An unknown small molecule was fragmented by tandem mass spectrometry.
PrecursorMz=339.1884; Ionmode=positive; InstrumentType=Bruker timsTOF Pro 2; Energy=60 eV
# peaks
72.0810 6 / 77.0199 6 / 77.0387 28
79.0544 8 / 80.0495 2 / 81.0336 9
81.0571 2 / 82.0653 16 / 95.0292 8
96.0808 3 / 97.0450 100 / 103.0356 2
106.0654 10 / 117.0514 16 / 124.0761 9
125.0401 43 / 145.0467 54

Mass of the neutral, [M+H]+ basis: 339.1884 - 1.0073 = 338.1811 Da
Of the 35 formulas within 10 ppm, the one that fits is C18H24F2N2O2 (+1.6 ppm, RDBE 7).
MS2 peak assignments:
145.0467 C7H7F2O+, loss of C11H18N2O
125.0401 C7H6FO+, loss of C11H19FN2O
124.0761 C7H10NO+, loss of C11H15F2NO
117.0514 C6H7F2+, loss of C12H18N2O2
106.0654 C7H8N+, loss of C11H17F2NO2
97.0450 C6H6F+, loss of C12H19FN2O2
82.0653 C5H8N+, loss of C13H17F2NO2
81.0336 C5H5O+, loss of C13H20F2N2O
77.0387 C6H5+, loss of C12H20F2N2O2
The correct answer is (1R,5S,6R)-3,3-difluoro-N-[2-(5-methylfuran-2-yl)-2-(pyrrolidin-1-yl)ethyl]bicyclo[3.1.0]hexane-6-carboxamide, C18H24F2N2O2, SMILES Cc1ccc(C(CNC(=O)C2C3CC(F)(F)CC32)N2CCCC2)o1.
